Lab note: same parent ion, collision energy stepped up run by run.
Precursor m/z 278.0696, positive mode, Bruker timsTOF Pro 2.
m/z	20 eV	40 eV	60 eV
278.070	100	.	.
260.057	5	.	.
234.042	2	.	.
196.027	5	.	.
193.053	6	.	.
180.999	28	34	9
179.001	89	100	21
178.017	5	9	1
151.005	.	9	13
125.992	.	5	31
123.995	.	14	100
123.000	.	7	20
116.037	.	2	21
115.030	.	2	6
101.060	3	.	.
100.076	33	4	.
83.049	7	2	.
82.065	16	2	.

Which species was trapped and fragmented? [M+H]+
Interpreted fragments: 179.001 C8H4ClN2O+, 151.005 C7H4ClN2+, 116.037 C7H4N2+, 100.076 C5H10NO+, 82.065 C5H8N+
Formula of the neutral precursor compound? C13H12ClN3O2
Top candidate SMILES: O=C(c1n[nH]c2ccc(Cl)cc12)N1C2COCC1C2
